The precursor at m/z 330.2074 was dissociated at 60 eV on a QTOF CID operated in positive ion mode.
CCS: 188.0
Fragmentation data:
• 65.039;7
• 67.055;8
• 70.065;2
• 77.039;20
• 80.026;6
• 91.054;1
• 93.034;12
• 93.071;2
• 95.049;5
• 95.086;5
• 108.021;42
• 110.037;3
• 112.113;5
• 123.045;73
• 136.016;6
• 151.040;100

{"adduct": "[M+H]+", "fragments": "151.040 C8H7O3+; 123.045 C7H7O2+; 77.039 C6H5+", "diagnostic_ions": "77.039 = phenyl", "formula": "C20H27NO3", "smiles": "COc1cc(C(=O)N2CCCC2C2CC2)ccc1OC1CCCC1"}
